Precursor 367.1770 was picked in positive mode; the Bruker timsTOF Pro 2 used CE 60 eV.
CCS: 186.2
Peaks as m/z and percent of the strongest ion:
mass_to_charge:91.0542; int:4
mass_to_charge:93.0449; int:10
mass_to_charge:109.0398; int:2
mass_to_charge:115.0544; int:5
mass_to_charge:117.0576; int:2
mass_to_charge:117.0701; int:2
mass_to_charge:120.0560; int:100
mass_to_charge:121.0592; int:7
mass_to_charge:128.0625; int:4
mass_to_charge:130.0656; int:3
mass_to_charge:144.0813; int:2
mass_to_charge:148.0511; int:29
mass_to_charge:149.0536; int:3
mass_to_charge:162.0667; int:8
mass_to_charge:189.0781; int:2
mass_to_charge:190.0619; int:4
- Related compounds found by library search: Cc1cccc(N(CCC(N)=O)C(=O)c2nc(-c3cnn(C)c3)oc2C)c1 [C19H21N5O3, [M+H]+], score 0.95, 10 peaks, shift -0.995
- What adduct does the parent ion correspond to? [M+H]+
- Calc. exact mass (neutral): 366.1692
- Possible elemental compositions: C15H25F3N4OS (-1.1 ppm), C20H22N4O3 (+1.5 ppm), C15H23ClN8O (+3.8 ppm), C16H18N10O (+8.8 ppm); 66 CHNOPSFCl formulas within 10 ppm
- Formula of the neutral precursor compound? C20H22N4O3
- Annotate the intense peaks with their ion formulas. 148.0511 C7H6N3O+; 120.0560 C6H6N3+; 93.0449 C5H5N2+
- Best-matching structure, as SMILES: Cc1oc(-c2cnn(C)c2)nc1C(=O)N1CCOC(C)(c2ccccc2)C1
